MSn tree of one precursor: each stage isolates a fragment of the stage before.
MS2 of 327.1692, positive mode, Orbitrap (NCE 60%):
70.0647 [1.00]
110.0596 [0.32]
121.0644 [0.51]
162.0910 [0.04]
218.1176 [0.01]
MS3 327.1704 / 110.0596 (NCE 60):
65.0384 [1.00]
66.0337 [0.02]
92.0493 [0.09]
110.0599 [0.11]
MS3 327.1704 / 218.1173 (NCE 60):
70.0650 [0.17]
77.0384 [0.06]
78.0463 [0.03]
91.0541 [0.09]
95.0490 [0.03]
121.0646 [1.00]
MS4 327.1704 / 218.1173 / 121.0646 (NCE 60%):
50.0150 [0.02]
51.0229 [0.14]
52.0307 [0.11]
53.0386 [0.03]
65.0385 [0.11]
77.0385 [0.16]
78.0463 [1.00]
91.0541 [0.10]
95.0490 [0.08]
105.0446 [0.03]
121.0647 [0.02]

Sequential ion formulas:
C19H23N2O3+, minus C13H15NO2 gives C6H8NO+
C19H23N2O3+, minus C6H7NO gives C13H16NO2+, minus C5H7NO gives C8H9O+
What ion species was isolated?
[M+H]+
Based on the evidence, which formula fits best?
C19H22N2O3
Tentative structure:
COc1ccc(CC(=O)N2CCC(Oc3ccc(C)cn3)C2)cc1
